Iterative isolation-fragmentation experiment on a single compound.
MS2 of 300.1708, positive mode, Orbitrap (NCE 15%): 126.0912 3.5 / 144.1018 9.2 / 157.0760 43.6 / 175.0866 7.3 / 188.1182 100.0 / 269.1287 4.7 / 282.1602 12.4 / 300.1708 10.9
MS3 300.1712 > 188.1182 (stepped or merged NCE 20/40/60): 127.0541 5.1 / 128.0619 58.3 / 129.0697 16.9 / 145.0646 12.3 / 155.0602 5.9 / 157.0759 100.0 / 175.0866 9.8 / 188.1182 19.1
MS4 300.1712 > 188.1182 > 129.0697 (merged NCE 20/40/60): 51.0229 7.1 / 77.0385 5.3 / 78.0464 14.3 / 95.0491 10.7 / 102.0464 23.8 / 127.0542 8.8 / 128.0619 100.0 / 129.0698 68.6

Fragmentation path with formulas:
C17H22N3O2+ -(C6H8O2)-> C11H14N3+ -(CH5N3)-> C10H9+
{"adduct": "[M+H]+", "formula": "C17H21N3O2", "smiles": "CN(Cc1cc(-c2ccccc2)n[nH]1)C(=O)C1(O)CCCC1"}
